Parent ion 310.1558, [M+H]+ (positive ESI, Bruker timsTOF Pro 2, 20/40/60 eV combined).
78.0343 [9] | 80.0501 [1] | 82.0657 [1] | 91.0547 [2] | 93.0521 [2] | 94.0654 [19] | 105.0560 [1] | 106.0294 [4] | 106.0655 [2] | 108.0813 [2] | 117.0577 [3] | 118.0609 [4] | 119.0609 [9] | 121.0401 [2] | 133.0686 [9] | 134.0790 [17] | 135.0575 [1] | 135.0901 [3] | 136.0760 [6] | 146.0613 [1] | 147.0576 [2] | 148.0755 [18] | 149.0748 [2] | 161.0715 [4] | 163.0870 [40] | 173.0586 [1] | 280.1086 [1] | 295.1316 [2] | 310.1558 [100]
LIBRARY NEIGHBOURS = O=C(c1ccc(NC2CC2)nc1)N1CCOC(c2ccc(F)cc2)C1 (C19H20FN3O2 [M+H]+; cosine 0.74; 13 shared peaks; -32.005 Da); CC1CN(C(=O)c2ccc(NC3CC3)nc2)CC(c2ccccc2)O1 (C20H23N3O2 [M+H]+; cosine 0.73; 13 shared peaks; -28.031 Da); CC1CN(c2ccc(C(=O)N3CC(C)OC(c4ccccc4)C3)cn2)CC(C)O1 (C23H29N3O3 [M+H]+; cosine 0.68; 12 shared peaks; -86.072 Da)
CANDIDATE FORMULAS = C10H21ClFN7O (+1.6 ppm), C18H19N3O2 (+2.6 ppm), C17H24ClNO2 (-3.3 ppm), C13H17F2N7 (-9.1 ppm), C15H20F5N (-9.9 ppm); 26 CHNOPSFCl formulas within 10 ppm
FORMULA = C18H19N3O2
DIAGNOSTIC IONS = 91.0547 = benzyl/tropylium
SMILES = COc1cccc2c1CN(C(=O)c1ccc(NC3CC3)nc1)C2
